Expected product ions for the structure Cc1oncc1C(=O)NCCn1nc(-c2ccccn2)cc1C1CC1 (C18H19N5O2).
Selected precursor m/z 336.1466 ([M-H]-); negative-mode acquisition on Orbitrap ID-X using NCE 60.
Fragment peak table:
picco 82.0292: 32
picco 121.0400: 19
picco 151.0510: 8
picco 184.0870: 100
